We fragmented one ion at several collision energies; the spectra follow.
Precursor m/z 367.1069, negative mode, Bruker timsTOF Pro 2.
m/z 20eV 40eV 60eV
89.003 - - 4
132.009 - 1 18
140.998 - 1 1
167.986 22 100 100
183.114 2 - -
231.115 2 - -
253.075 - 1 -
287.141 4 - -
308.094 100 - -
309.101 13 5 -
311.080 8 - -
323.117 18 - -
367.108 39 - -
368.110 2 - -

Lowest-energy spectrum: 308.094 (C15H17ClN2O3-) on top. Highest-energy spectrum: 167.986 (C7H3ClNO2-) on top.
Ion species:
[M-H]-
Molecular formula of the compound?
C17H21ClN2O5
Identify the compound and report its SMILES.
O=C(CC)N1CCCCC1C(=O)Nc1ccc(OCC(=O)O)c(Cl)c1
